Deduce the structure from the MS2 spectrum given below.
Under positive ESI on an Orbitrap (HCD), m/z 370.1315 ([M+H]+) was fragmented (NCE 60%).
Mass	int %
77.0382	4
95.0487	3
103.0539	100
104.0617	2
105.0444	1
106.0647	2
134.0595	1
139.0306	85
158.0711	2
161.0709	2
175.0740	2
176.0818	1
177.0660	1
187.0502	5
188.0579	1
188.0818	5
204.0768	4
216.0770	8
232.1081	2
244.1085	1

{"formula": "C20H20ClN3O2", "smiles": "CCOc1ccccc1-n1ccnc(NCCc2ccc(Cl)cc2)c1=O"}
